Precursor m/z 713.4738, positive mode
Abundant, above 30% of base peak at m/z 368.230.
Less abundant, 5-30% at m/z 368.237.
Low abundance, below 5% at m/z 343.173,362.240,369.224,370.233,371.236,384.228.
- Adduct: [2M+Na]+
- Predicted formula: C20H31N3O2
- What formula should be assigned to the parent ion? C40H62N6NaO4+
- Instrument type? Bruker timsTOF Pro 2
- CE: 20 eV
- CCS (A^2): 269.5
